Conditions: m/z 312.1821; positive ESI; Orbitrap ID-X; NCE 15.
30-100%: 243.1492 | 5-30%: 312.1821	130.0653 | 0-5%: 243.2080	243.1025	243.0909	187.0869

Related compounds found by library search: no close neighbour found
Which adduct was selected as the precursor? [M+H]+
Elemental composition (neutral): C17H21N5O
Ring/double-bond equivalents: 10
Can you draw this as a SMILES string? CC(C)C(Cn1ccnn1)NC(=O)Cn1ccc2ccccc21
